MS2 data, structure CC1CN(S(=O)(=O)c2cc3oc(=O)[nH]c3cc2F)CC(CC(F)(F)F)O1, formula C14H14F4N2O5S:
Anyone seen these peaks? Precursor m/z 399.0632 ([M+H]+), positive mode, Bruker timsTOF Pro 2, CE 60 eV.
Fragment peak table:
| m/z | intensité |
| :--- | :--- |
| 124.020 | 1000 |
| 152.015 | 571 |
| 168.010 | 361 |
| 96.025 | 329 |
| 70.065 | 233 |
| 98.004 | 170 |
| 166.085 | 117 |
| 76.018 | 81 |
| 97.009 | 79 |
| 91.036 | 50 |
| 138.054 | 39 |
| 109.008 | 39 |
| 126.053 | 28 |
| 98.039 | 27 |
| 184.095 | 23 |
CCS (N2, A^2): 180.8
